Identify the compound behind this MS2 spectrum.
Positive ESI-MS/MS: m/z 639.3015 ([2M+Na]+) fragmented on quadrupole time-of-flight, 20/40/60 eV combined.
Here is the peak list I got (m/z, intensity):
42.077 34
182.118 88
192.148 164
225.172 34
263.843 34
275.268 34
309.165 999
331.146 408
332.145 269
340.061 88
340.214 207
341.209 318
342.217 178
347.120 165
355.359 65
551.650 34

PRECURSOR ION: C32H48N4NaO4S2+
FRAGMENTS: 182.118 C10H16NO2+
FORMULA: C16H24N2O2S
RDBE: 6
SMILES: Cc1csc(CNC(=O)N2CCC(C3CCOCC3)C2)c1
